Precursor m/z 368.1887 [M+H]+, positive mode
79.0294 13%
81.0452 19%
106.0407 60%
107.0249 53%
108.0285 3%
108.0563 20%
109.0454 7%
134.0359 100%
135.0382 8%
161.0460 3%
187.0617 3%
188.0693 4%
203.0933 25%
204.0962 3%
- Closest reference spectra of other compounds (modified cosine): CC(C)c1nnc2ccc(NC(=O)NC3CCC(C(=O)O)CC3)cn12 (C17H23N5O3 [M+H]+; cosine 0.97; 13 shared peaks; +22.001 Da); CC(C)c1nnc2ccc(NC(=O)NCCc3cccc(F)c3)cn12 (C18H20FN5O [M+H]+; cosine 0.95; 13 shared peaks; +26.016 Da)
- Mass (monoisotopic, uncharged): 367.1808
- Empirical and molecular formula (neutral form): C20H22FN5O
- Looking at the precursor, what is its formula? C20H23FN5O+
- Anyone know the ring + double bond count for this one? 12
- SMILES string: n1nc(C(C)C)n2cc(NC(=O)NC3CC(c4cccc(F)c4)C3)ccc12
- Instrument: Bruker timsTOF Pro 2
- CE: 60 eV
- Collision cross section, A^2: 201.8
